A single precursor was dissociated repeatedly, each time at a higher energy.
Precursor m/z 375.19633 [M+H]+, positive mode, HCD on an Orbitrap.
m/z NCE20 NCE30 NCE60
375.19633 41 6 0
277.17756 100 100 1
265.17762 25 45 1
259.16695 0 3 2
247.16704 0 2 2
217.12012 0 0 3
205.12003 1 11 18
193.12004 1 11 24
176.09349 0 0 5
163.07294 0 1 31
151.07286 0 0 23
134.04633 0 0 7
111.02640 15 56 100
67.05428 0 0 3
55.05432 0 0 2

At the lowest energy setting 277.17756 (C13H21N6O+) is the base peak; at the highest, 111.02640 (C6H7S+) is.
Formula: C18H26N6OS
Name: GV-58
Smiles: CCCn1cnc2c(NCc3ccc(C)s3)nc(NC(CC)CO)nc21
